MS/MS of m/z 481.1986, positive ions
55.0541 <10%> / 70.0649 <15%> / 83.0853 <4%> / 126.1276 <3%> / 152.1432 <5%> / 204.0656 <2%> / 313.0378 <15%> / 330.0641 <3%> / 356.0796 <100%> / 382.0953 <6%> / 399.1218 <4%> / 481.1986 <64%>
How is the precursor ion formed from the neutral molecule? [M+H]+. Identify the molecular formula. C26H29ClN4O3. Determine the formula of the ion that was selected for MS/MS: C26H30ClN4O3+. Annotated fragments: 382.0953 C20H17ClN3O3+, 356.0796 C18H15ClN3O3+, 313.0378 C16H10ClN2O3+, 70.0649 C4H8N+, 55.0541 C4H7+. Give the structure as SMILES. COC(=O)c1ccc2c(=O)n(-c3ccc(Cl)cc3)c(N3CCN(C4CCCCC4)CC3)nc2c1. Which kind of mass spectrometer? Orbitrap ID-X. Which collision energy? stepped or merged NCE 20/45/60.
